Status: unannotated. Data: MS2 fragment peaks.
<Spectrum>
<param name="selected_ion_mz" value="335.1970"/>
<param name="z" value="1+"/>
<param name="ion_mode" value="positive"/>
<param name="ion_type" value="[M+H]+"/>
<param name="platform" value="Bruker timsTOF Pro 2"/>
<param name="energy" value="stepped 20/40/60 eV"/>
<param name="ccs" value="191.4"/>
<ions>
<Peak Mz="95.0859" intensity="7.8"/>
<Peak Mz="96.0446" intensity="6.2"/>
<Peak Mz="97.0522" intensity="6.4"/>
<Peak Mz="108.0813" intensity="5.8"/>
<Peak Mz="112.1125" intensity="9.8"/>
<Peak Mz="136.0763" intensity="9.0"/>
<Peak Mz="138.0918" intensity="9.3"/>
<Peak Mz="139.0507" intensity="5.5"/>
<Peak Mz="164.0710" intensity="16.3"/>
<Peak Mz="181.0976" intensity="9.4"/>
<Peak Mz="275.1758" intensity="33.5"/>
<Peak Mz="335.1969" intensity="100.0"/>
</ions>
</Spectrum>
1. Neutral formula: C18H26N2O4
2. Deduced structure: COC(=O)C1(NC(=O)c2oc(CC3CC3)nc2C)CCCCCC1
